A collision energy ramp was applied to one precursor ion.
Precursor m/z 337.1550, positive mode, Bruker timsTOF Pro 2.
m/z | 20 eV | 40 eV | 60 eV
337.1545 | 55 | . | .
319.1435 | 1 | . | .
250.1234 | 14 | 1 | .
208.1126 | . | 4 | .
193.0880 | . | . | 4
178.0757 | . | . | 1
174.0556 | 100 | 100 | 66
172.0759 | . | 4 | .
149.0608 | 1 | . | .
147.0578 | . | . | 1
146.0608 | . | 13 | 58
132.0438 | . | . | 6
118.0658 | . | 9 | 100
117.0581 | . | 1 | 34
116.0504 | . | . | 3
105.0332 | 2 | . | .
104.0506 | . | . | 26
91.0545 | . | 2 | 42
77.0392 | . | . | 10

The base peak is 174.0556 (C10H8NO2+) when the collision energy is low and 118.0658 (C8H8N+) when it is high.
ADDUCT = [M+H]+
FRAGMENTS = 250.1234 C17H16NO+, 174.0556 C10H8NO2+, 146.0608 C9H8NO+, 118.0658 C8H8N+, 117.0581 C8H7N+, 104.0506 C7H6N+, 91.0545 C7H7+, 77.0392 C6H5+
FORMULA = C20H20N2O3
SMILES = c1ccccc1C1CN(C(=O)c2ccc3c(c2)CCC(=O)N3)CCO1
